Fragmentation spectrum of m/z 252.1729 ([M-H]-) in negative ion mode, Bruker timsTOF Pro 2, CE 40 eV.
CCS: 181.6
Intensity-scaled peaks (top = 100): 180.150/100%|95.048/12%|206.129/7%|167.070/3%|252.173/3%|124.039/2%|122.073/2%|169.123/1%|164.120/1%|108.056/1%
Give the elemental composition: C13H23N3O2. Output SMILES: COCC(=O)Nc1cc(CC(C)C(C)(C)C)n[nH]1. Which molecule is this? 2-methoxy-N-[3-(2,3,3-trimethylbutyl)-1H-pyrazol-5-yl]acetamide.
